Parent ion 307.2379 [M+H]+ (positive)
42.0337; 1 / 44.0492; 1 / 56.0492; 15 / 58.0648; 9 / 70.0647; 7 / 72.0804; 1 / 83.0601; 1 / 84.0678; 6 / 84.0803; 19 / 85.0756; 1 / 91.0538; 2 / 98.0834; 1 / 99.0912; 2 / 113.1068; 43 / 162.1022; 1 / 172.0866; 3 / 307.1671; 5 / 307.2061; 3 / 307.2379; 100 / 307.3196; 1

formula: C18H30N2O2
precursor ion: C18H31N2O2+
fragments: 113.1068 C6H13N2+; 84.0803 C5H10N+; 56.0492 C3H6N+
smiles: Cc1ccc(C(C)C)c(OCCOCCN2CCNCC2)c1
instrument: Orbitrap ID-X
collision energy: merged NCE 20/45/60
